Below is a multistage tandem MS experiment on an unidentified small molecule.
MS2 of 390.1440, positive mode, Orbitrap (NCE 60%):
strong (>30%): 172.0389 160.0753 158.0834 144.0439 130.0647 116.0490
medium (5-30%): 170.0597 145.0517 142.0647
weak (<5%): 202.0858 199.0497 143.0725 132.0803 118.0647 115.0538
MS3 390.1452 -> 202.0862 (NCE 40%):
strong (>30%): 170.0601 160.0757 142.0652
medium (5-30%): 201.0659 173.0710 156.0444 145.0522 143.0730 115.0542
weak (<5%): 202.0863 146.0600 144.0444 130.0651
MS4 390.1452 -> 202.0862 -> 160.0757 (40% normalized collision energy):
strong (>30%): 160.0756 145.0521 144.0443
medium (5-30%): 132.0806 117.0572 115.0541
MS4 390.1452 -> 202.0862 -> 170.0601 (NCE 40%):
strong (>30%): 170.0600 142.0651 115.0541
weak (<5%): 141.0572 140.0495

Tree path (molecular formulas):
C22H20N3O4+ -(C10H8N2O2)-> C12H12NO2+ -(C2H2O)-> C10H10NO+
C22H20N3O4+ -(C10H8N2O2)-> C12H12NO2+ -(CH4O)-> C11H8NO+
Precursor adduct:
[M+H]+
Which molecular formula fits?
C22H19N3O4
Name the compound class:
Organic acids and derivatives / Carboxylic acids and derivatives
Which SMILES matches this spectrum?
COC(=O)C(Cc1c[nH]c2ccccc12)NC(=O)c1cc(=O)[nH]c2ccccc12
